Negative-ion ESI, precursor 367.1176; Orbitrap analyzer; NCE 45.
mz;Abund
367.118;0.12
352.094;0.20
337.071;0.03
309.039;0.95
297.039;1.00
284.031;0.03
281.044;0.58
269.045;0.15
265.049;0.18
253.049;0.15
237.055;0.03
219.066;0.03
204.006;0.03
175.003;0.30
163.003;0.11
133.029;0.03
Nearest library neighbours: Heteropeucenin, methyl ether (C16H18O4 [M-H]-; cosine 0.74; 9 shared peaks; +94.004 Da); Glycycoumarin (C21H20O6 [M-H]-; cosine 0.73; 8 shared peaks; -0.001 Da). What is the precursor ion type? [M-H]-. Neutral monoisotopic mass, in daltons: 368.1260. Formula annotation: C21H20O6. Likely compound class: Phenylpropanoids and polyketides > Flavonoids > Flavones. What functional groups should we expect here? phenol; methoxy; benzene ring; prenyl. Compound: Icaritin. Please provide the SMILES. COc1ccc(-c2oc3c(CC=C(C)C)c(O)cc(O)c3c(=O)c2O)cc1. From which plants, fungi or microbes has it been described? Epimedium wushanense, Epimedium diphyllum, Epimedium acuminatum.
